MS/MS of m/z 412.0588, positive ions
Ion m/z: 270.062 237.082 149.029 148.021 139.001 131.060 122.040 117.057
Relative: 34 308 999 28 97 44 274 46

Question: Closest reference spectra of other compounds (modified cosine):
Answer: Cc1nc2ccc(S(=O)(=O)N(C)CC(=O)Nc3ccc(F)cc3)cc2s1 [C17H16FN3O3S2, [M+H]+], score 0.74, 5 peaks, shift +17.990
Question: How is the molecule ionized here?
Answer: [M+H]+
Question: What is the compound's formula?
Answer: C20H14FN3O2S2
Question: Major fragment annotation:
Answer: 270.062 C15H11FN2S+
Question: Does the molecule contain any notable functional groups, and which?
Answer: aniline nitrogen, sulfonamide, benzene ring, pyridine, thiazole, aryl fluoride
Question: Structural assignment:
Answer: O=S(=O)(Nc1ccccc1-c1csc(-c2ccccc2F)n1)c1cccnc1
Question: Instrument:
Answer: Orbitrap ID-X
Question: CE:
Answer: NCE 60
